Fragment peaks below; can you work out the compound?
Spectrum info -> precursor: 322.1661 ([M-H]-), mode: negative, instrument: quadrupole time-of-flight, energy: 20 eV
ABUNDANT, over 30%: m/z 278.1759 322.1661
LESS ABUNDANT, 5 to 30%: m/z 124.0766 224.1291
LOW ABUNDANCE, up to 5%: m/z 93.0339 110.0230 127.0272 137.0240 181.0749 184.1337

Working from [M-H]-: M = 322.1661 + 1.0073 = 323.1734 Da.
At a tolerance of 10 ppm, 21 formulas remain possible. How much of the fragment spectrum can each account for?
C17H25NO5 +0.3 ppm, 98%
C15H27F2NO2S +1.0 ppm, 98%
C10H25N7O3S -1.8 ppm, 98%
C11H26N5O4P +3.5 ppm, 99%
Tied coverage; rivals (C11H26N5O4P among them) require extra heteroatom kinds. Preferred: C17H25NO5, +0.3 ppm, RDBE 6.
My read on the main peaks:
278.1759 C16H24NO3-, loss of carbon dioxide (CO2)
224.1291 C12H18NO3-, loss of C5H6O2
124.0766 C7H10NO-, loss of C10H14O4
Here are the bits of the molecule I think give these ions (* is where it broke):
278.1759 *c1cc(CN(C)C(=O)COC2CCCC(C)C2)oc1C
124.0766 *c1cc(CN(*)C)oc1C
We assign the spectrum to 2-methyl-5-({N-methyl-2-[(3-methylcyclohexyl)oxy]acetamido}methyl)furan-3-carboxylic acid, formula C17H25NO5, SMILES Cc1oc(CN(C)C(=O)COC2CCCC(C)C2)cc1C(=O)O.
